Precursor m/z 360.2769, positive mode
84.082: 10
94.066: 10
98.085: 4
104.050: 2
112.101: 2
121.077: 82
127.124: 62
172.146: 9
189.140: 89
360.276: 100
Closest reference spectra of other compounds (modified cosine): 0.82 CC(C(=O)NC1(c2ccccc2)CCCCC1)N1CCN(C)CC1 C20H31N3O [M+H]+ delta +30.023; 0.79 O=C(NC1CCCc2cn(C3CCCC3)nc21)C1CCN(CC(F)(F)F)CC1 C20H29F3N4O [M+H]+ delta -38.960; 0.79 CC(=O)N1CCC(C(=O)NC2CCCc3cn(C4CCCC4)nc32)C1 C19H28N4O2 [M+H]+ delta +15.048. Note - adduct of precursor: [M+H]+. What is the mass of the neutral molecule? 359.2685. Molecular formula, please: C20H33N5O. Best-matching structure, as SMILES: CC(C(=O)NC1CCCc2cn(C3CCCC3)nc21)N1CCN(C)CC1. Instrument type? Bruker timsTOF Pro 2. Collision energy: 20/40/60 eV combined.
